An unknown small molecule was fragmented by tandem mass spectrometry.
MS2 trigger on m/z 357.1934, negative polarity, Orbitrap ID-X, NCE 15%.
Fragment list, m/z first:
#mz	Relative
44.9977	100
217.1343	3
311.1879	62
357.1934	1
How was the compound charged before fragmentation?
[M+HCOO]-
What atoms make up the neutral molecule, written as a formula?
C18H24N4O
What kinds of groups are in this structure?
urea; benzene ring; pyrazole
Proposed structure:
Cc1[nH]ncc1CNC(=O)NC1CCC(c2ccccc2)CC1
Proper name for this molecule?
3-[(3-methyl-1H-pyrazol-4-yl)methyl]-1-(4-phenylcyclohexyl)urea
